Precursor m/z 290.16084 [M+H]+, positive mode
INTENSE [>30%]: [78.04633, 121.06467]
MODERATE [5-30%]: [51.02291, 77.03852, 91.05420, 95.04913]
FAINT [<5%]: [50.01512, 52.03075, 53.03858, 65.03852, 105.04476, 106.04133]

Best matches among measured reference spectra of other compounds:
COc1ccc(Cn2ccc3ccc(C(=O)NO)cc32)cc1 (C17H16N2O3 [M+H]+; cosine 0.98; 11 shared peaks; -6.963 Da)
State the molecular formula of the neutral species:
C14H19N5O2
Structure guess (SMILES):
COc1ccc(Cn2nnnc2N2CCCOCC2)cc1
Instrument:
Orbitrap ID-X, MSn scans merged into one pseudo-MS2
Which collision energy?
merged NCE 15/20/40/60
